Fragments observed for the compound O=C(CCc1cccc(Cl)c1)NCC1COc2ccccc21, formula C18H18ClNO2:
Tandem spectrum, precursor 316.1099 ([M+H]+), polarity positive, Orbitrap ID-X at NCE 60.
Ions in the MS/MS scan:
{"mzs": [44.0492, 55.0175, 56.0491, 79.0537, 95.0486, 103.0537, 105.0693, 107.0486, 115.0537, 125.0147, 133.0642, 139.0303],
 "intensities": [5, 3, 4, 10, 4, 49, 100, 34, 3, 8, 69, 55]}
